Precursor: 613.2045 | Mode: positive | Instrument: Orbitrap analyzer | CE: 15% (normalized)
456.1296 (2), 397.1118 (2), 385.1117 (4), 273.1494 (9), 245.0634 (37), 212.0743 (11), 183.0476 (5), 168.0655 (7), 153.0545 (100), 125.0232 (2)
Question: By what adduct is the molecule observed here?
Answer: [M+NH4]+
Question: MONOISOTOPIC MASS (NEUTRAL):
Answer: 595.1698
Question: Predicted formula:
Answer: C31H33NO7S2
Question: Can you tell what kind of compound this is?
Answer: Benzenoids > Benzene and substituted derivatives > Biphenyls and derivatives
Question: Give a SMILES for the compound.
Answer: CCOC(=O)c1ccc(CN(Cc2ccc(-c3cccc(S(C)(=O)=O)c3)cc2)S(=O)(=O)c2c(C)cc(C)cc2C)o1
